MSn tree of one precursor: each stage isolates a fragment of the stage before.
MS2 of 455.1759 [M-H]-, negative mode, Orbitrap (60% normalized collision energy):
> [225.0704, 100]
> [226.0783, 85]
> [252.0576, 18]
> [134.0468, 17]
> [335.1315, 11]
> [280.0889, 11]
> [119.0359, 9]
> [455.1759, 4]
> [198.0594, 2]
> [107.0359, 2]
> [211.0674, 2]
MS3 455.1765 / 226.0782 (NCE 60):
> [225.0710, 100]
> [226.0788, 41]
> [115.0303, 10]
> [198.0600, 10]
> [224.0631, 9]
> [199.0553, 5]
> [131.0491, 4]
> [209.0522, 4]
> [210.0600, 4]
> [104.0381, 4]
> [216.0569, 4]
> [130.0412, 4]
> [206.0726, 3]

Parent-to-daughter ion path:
C24H20FN8O-, minus C11H11N5O gives C13H9FN3-
- Composition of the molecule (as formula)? C24H21FN8O
- Connectivity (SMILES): O=C(Nc1ccc2nc(-c3cccc(F)c3)[nH]c2c1)C1CCN(c2ccc3nncn3n2)CC1
